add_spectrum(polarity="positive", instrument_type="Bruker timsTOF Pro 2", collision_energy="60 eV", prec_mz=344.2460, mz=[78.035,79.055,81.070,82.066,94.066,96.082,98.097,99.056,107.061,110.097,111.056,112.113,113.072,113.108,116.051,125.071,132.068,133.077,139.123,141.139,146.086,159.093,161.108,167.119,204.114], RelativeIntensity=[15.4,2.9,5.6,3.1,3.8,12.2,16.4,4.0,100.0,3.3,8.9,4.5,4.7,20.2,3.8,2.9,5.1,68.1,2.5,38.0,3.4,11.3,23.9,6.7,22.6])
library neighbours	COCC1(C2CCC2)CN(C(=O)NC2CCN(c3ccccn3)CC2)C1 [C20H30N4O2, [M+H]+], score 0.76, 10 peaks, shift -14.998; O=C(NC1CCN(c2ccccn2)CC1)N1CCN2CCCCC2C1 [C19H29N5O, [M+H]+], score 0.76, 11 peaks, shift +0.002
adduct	[M+H]+
candidate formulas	C16H30FN5O2 (+1.1 ppm), C13H31F2N5O3 (-2.3 ppm), C11H31ClFN9 (+3.6 ppm), C19H29N5O (+4.4 ppm); 11 CHNOPSFCl formulas within 10 ppm
formula	C19H29N5O
fragments	204.114 C11H14N3O+, 161.108 C10H13N2+, 141.139 C8H17N2+, 133.077 C8H9N2+, 113.108 C6H13N2+, 107.061 C6H7N2+, 98.097 C6H12N+, 78.035 C5H4N+
smiles	N1(C)C2CCC1CN(C(=O)NC1CCN(c3ccccn3)CC1)CC2
